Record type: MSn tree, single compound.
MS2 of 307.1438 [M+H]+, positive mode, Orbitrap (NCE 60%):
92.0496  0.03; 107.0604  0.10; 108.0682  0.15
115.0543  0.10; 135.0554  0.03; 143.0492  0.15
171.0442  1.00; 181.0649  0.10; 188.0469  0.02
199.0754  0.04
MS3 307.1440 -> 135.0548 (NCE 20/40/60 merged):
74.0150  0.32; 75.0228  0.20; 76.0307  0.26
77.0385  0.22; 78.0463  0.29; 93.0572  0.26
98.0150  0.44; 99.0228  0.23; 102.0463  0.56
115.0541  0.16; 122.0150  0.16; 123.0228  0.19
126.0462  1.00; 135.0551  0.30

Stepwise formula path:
C19H19N2O2+ -(C12H12O)-> C7H7N2O+
Formula	C19H18N2O2
Smiles	c1(CNC(=O)c2c(OCC)ccc3ccccc23)cccnc1
Name	2-ethoxy-N-(3-pyridinylmethyl)-1-naphthamide
